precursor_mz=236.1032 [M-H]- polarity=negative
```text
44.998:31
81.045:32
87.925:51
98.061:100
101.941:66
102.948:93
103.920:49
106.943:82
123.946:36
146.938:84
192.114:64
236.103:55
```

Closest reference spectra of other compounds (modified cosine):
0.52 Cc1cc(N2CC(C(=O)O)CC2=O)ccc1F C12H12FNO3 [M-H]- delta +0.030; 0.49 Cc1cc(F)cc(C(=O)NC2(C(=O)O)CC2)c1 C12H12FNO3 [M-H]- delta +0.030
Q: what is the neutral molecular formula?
C11H15N3O3
Give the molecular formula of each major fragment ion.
192.114 C10H14N3O-, 98.061 C5H8NO-, 81.045 C4H5N2-, 44.998 CHO2-
Identify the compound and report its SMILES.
CN1C(=O)CCC(C(=O)O)C1c1cnn(C)c1
Compound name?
1-methyl-2-(1-methyl-1H-pyrazol-4-yl)-6-oxopiperidine-3-carboxylic acid
MS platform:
Orbitrap ID-X
Which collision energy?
30% (normalized)
